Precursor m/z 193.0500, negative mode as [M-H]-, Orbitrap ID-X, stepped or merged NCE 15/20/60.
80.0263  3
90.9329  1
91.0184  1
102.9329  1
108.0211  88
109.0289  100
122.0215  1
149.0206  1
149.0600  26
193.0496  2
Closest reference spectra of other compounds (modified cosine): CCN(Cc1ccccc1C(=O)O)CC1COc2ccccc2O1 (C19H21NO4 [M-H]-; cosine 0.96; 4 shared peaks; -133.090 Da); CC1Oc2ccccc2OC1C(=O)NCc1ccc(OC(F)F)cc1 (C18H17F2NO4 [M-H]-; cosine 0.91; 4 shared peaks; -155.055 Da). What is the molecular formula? C10H10O4. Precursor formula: C10H9O4-. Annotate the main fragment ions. 149.0600 C9H9O2-, 109.0289 C6H5O2-, 108.0211 C6H4O2-. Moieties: carboxylic acid; benzene ring. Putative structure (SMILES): O=C(O)CC1COc2ccccc2O1.
